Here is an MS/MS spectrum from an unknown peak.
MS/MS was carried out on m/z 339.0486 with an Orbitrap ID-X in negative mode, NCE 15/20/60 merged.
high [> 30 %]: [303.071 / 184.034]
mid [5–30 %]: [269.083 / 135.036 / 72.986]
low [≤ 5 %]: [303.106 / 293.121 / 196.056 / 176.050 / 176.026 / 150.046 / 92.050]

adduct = [M+Cl]-
neutral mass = 304.0794
precursor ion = C14H13ClFN4OS-
fragments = 303.071 C14H12FN4OS-, 72.986 CHN2S-
neutral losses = ClH (hydrogen chloride) to 303.071
formula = C14H13FN4OS
rdbe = 10
groups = aniline nitrogen, urea, benzene ring, aryl fluoride
name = 2-{[(4-fluorophenyl)amino]carbonothioyl}-N-phenylhydrazinecarboxamide
smiles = O=C(NNC(=S)Nc1ccc(F)cc1)Nc1ccccc1
